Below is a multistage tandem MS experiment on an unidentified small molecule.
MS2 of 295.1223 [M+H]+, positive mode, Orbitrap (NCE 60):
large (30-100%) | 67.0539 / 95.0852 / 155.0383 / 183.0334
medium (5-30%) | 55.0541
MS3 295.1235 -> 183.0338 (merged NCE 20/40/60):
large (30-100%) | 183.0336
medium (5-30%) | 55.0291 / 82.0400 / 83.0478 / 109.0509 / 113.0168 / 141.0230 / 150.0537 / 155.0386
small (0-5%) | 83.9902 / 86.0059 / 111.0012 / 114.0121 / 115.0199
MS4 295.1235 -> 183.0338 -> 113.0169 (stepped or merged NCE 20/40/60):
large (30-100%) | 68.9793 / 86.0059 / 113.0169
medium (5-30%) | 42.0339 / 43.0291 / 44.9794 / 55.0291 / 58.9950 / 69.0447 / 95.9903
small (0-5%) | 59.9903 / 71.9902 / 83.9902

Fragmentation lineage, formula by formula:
C13H19N4O2S+ -(C7H12O)-> C6H7N4OS+
Q: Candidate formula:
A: C13H18N4O2S
Q: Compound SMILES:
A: S1CC(=O)Nc2cnc(NC3CCC(O)C(C)C3)nc21
